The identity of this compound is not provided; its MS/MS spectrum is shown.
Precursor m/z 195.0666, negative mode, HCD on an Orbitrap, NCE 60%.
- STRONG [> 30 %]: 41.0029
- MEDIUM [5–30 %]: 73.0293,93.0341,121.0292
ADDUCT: [M+HCOO]-
PRECURSOR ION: C10H11O4-
NEUTRAL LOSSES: C3H6O2 (C3H6O2 (methyl acetate or propionic acid)) to 121.0292
FORMULA: C9H10O2
CLASS: Phenols / Benzenediols
NP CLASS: Shikimates and Phenylpropanoids / Phenylpropanoids (C6-C3) / Cinnamic acids and derivatives
SMILES: C=CCc1ccc(O)c(O)c1
NAME: 4-Allylpyrocatechol
REPORTED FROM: Piper betle, Dracaena draco, Dracaena cambodiana and others
